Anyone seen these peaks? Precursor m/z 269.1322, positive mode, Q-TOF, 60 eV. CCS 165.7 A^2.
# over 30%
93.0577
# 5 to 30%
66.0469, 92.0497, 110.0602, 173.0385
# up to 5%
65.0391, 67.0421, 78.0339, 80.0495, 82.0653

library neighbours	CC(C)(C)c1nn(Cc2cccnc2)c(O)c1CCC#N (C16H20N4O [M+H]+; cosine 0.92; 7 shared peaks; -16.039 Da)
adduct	[M+H]+
neutral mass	268.1245
formula	C13H20N2O2S
rdbe	5
name	N-(2-ethylcyclopentyl)-6-methylpyridine-3-sulfonamide
smiles	CCC1CCCC1NS(=O)(=O)c1ccc(C)nc1
